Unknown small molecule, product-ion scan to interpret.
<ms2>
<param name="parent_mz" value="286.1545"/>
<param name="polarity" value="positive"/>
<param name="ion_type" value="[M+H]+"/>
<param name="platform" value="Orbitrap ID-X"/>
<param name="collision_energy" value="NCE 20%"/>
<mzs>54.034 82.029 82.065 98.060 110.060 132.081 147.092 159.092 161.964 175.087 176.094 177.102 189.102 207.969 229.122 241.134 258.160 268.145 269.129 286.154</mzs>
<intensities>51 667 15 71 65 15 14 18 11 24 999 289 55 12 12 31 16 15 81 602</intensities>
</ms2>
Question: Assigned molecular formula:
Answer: C16H19N3O2
Question: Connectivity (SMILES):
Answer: CCc1nocc1CNc1ccc2c(c1)CCCC(=O)N2
